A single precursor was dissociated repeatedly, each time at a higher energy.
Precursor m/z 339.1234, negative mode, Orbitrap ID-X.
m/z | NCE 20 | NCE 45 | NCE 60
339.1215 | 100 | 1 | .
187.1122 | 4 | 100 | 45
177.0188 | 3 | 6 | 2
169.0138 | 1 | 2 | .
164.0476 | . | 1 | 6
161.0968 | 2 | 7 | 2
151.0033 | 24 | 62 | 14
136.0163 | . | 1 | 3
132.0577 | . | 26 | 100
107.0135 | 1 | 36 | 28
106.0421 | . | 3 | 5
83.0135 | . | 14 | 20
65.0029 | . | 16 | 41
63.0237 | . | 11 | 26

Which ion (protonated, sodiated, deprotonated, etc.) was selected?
[M-H]-
Which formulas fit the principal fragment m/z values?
187.1122 C13H15O-, 151.0033 C7H3O4-, 132.0577 C9H8O-, 107.0135 C6H3O2-, 63.0237 C5H3-
Composition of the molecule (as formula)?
C20H20O5
Identify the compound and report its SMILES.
CC(C)=CCc1cc(C2CC(=O)c3c(O)cc(O)cc3O2)ccc1O
Compound:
Licoflavanone
Taxonomic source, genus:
Glycyrrhiza
